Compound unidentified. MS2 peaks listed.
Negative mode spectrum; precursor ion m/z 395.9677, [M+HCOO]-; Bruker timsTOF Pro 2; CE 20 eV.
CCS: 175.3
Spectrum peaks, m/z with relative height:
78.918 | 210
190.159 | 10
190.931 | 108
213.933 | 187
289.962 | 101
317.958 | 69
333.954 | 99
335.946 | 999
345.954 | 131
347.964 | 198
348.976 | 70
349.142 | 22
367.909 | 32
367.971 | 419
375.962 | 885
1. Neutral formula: C15H8BrF2NO2
2. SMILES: Brc1cc(F)c(N2C(=O)Cc3ccccc3C2=O)c(F)c1
